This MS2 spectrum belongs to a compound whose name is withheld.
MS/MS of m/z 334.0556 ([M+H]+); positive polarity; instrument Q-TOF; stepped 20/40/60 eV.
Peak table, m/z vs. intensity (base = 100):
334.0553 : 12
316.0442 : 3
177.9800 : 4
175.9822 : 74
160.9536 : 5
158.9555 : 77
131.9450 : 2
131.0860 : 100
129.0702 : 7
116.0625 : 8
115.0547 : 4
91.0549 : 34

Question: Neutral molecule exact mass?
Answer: 333.0477
Question: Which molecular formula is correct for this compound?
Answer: C15H16BrN3O
Question: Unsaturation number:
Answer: 9
Question: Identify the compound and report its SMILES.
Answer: C1CC(C(=O)NCc2[nH]ncc2Br)Cc2ccccc21
